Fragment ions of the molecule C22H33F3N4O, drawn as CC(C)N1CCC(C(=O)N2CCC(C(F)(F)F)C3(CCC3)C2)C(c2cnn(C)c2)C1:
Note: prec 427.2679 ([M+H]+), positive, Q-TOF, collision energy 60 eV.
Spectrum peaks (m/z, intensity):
368.195 (13, C19H25F3N3O+), 262.142 (67, C13H19F3NO+), 234.110 (22, C11H15F3NO+), 200.089 (24, C10H12F2NO+), 192.110 (81), 175.087 (21, C10H11N2O+), 174.104 (23), 164.119 (19, C9H14N3+), 164.075 (13), 154.103 (28, C9H13FN+), 147.092 (29, C9H11N2+), 136.090 (13), 135.092 (39, C8H11N2+), 135.042 (31, C6H6F3+), 121.076 (24, C7H9N2+), 119.061 (14), 115.036 (16, C6H5F2+), 109.076 (25, C6H9N2+), 107.063 (15), 95.061 (100, C5H7N2+)
Ion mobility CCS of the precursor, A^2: 200.6
